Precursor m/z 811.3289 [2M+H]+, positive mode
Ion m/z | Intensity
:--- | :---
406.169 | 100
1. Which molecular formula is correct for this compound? C22H20FN5O2
2. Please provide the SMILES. Cc1ccc(-c2nn(CCC#N)cc2C(=O)Nc2ccc(F)c(C(N)=O)c2)cc1C
3. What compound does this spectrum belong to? N-(3-carbamoyl-4-fluorophenyl)-1-(2-cyanoethyl)-3-(3,4-dimethylphenyl)-1H-pyrazole-4-carboxamide
4. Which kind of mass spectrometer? Bruker timsTOF Pro 2
5. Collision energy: 20 eV
6. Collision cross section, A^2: 278.2
